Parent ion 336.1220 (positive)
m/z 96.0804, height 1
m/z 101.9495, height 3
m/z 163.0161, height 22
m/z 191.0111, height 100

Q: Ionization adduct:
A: [M+H]+
Q: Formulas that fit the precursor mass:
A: C15H17F4NO3 (+0.8 ppm), C10H19Cl2N9 (+2.0 ppm), C9H19F2N3O8 (+2.1 ppm); 35 CHNOPSFCl formulas within 5 ppm
Q: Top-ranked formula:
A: C15H17F4NO3
Q: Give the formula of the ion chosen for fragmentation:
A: C15H18F4NO3+
Q: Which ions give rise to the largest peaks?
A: 191.0111 C8H3F4O+, 163.0161 C7H3F4+
Q: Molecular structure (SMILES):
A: COCC1(O)CCN(C(=O)c2cc(C(F)(F)F)ccc2F)CC1
Q: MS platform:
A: Orbitrap ID-X
Q: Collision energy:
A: NCE 60%
